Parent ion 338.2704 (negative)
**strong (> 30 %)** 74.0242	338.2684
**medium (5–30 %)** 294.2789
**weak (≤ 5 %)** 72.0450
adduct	[M-H]-
formula	C20H37NO3
fragments	294.2789 C19H36NO-, 74.0242 C2H4NO2-
neutral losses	CO2 (carbon dioxide) to 294.2789
np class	Fatty acids; Fatty amides
smiles	C(NC(=O)CCCCCCCC=CCCCCCCCC)C(=O)O
name	N-oleoylglycine
reported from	Homo sapiens
instrument	Orbitrap ID-X, MSn scans merged into one pseudo-MS2
collision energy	merged NCE 20/30/40/60
